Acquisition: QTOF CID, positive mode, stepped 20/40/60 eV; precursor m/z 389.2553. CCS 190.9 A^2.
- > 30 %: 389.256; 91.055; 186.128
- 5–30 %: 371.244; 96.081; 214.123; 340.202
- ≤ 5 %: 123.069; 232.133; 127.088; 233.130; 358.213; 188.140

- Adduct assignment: [M+H]+
- Elemental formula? C21H32N4O3
- Predicted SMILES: CNC(=O)NC1CCN(C(=O)CC2(O)CCCN(Cc3ccccc3)C2)CC1
